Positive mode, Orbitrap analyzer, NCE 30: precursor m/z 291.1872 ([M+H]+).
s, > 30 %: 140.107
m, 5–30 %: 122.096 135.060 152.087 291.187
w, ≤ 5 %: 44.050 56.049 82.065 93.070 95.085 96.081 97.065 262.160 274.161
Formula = C17H23FN2O
Groups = amide, secondary amine, benzene ring, piperidine, aryl fluoride
Smiles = O=C(CCC1CCNCC1)NC1CC1c1cccc(F)c1
